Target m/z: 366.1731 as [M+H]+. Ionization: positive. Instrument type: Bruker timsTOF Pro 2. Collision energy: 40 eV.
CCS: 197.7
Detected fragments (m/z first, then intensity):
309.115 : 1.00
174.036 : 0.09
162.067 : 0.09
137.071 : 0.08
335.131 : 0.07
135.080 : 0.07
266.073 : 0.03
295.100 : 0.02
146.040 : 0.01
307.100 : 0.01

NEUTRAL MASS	365.1652
PRECURSOR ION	C20H21FN5O+
FRAGMENTS	335.131 C19H16FN4O+; 309.115 C17H14FN4O+; 266.073 C15H9FN3O+; 174.036 C10H5FNO+; 162.067 C8H8N3O+
NEUTRAL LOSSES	CH5N (methylamine) to 335.131
FORMULA	C20H20FN5O
RDBE	13
GROUPS	amide, tertiary amine, aniline nitrogen, benzene ring, pyridine, piperazine, aryl fluoride
SMILES	CN1CCN(c2ccc(NC(=O)c3cc(F)c4ncccc4c3)cn2)CC1
